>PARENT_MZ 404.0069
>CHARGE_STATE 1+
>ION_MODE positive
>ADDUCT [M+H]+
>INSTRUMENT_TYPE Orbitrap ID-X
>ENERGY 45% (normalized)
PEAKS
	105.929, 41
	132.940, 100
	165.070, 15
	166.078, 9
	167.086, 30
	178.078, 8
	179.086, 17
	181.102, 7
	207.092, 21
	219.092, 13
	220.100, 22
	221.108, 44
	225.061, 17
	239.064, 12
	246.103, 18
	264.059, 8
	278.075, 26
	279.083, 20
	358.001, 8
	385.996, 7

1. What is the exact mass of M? 402.9990
2. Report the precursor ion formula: C17H15BrN3O2S+
3. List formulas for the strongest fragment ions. 279.083 C16H13N3S+; 278.075 C16H12N3S+; 167.086 C13H11+
4. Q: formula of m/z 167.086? C13H11+
5. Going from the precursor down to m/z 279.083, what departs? CH2BrO2
6. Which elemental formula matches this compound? C17H14BrN3O2S
7. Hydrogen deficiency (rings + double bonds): 12
8. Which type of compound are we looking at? Triazoles
9. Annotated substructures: carboxylic acid, thioether, benzene ring, aryl bromide
10. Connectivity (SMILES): C1(c2ccc(-n3c(Br)nnc3SCC(=O)O)c3ccccc23)CC1
11. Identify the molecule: Lesinurad
